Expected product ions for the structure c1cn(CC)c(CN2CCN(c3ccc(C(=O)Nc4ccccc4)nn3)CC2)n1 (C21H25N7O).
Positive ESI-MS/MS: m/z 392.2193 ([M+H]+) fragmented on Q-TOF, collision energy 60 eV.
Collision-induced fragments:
# abundant
81.046 109.077
# less abundant
77.040 92.050 120.045 122.072 241.109 267.125
# low abundance
82.066 148.088
